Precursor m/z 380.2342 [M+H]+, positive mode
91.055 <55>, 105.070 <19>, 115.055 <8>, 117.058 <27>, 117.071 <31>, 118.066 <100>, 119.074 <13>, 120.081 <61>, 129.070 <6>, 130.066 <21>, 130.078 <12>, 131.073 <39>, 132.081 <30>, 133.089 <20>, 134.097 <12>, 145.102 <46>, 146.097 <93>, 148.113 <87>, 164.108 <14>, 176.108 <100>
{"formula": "C23H29N3O2", "groups": "aniline nitrogen, urea, benzene ring, morpholine", "smiles": "CC1(C)CC(NC(=O)NCc2ccccc2N2CCOCC2)c2ccccc21", "name": "3-(3,3-dimethyl-2,3-dihydro-1H-inden-1-yl)-1-{[2-(morpholin-4-yl)phenyl]methyl}urea", "instrument": "Bruker timsTOF Pro 2", "collision_energy": "60 eV", "ccs": "193.4"}
